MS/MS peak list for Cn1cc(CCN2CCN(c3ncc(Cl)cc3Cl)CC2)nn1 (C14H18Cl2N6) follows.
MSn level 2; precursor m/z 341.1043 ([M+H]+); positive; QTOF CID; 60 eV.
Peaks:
{"mz_values": [82.0660, 145.9564, 153.0217, 172.9673, 186.9831, 188.9984, 213.9941, 215.0143], "intensity_values": [0.36, 1.00, 0.24, 0.27, 0.66, 0.86, 0.34, 0.49], "label": ["C5H8N+", "C5H2Cl2N+", "C7H6ClN2+", "C6H3Cl2N2+", "C7H5Cl2N2+", "C7H7Cl2N2+", "C8H6Cl2N3+", "C9H9Cl2N2+"]}
CCS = 180.4
